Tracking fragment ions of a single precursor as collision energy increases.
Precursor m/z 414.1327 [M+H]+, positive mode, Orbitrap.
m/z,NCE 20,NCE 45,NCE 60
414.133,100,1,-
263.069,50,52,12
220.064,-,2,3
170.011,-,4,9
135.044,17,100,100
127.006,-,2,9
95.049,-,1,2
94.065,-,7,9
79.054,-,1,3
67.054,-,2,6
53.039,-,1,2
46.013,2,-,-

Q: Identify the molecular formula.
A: C20H20ClN5O3
Q: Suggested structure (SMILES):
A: O=C(NCc1ccc2c(c1)OCO2)C1CCCN(c2nnc3c(Cl)cccn23)C1
Q: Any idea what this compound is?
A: N-[(2H-1,3-BENZODIOXOL-5-YL)METHYL]-1-{8-CHLORO-[1,2,4]TRIAZOLO[4,3-A]PYRIDIN-3-YL}PIPERIDINE-3-CARBOXAMIDE
